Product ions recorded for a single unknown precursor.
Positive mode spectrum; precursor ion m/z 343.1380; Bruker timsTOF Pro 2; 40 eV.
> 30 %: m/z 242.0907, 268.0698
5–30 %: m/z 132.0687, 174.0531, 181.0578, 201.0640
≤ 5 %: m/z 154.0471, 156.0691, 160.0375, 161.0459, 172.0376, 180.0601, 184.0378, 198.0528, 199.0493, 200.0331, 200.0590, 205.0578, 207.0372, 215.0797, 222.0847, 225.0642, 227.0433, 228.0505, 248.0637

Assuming [M+H]+, subtracting the adduct gives 343.1380 - 1.0073 = 342.1307 Da for the neutral.
formula_candidates=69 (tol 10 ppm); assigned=C15H17F3N4O2; error=+1.1 ppm; rdbe=8
Fragment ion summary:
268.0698 C12H9F3N3O+, loss of C3H9NO
242.0907 C11H11F3N3+, loss of C4H7NO2
225.0642 C11H8F3N2+, loss of C4H10N2O2
161.0459 C7H5N4O+, loss of C8H13F3O
These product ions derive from c1(C)cc(NC(=O)NC(C)CO)n(-c2cccc(C(F)(F)F)c2)n1, molecular formula C15H17F3N4O2.
